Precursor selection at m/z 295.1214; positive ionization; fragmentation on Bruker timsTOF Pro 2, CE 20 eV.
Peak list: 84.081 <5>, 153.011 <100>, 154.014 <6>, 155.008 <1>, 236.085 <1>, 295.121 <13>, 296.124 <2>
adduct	[M+H]+
neutral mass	294.1135
candidate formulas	C8H19ClN8S (-0.2 ppm), C8H18F4N4OS (+1.3 ppm), C12H22O6S (+1.4 ppm), C15H19ClN2O2 (+2.1 ppm); 33 CHNOPSFCl formulas within 10 ppm
formula	C15H19ClN2O2
fragments	153.011 C8H6ClO+; 84.081 C5H10N+
smiles	Cc1ccc(C(=O)N(C)C2CCCCNC2=O)c(Cl)c1
name	2-chloro-N,4-dimethyl-N-(2-oxoazepan-3-yl)benzamide
